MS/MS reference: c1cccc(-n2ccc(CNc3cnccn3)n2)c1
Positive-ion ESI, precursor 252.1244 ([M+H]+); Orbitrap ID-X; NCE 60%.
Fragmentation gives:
       m/z   Relative        Ion
  157.0760        100   C10H9N2+
  130.0650         71
  117.0571         54
  116.0493         31
   95.0489         25
  103.0540         16
  156.0681         10   C10H8N2+
  104.0492          7
  128.0493          6     C9H6N+
   77.0384          6      C6H5+
  105.0445          5
   81.0444          4    C4H5N2+
